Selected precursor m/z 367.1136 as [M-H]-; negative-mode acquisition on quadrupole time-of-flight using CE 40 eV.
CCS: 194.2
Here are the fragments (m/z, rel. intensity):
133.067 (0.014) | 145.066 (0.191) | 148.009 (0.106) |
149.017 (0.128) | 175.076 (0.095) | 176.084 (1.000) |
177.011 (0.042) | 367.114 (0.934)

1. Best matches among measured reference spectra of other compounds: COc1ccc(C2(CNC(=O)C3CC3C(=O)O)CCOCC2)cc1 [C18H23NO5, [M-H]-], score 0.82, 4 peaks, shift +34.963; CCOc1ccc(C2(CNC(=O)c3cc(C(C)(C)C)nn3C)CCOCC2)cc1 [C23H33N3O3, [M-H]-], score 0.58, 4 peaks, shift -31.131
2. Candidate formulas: C11H21ClN6O6 (-0.6 ppm), C20H20N2O3S (+3.8 ppm), C14H23Cl2FN4O2 (+7.2 ppm); 115 CHNOPSFCl formulas within 10 ppm
3. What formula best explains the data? C20H20N2O3S
4. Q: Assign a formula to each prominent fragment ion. 177.011 C8H5N2OS-; 176.084 C11H12O2-; 175.076 C11H11O2-; 149.017 C7H5N2S-; 145.066 C10H9O-
5. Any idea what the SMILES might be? c12ccccc1sc(NC(=O)C1(c3ccc(OC)cc3)CCOCC1)n2
6. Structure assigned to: N-(1,3-benzothiazol-2-yl)-4-(4-methoxyphenyl)oxane-4-carboxamide
